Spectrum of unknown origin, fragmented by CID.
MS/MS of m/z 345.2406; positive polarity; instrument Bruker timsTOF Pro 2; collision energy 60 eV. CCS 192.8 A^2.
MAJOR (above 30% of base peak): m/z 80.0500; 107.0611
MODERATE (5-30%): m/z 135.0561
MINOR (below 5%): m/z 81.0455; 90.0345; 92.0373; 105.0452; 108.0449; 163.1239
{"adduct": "[M+H]+", "neutral_mass": "344.2325", "precursor_ion": "C18H29N6O+", "formula": "C18H28N6O", "smiles": "CC(C)Cn1ncc(C(=O)NCc2n[nH]c(C(C)(C)C)n2)c1C1CC1", "name": "N-[(5-tert-butyl-1H-1,2,4-triazol-3-yl)methyl]-5-cyclopropyl-1-(2-methylpropyl)-1H-pyrazole-4-carboxamide"}
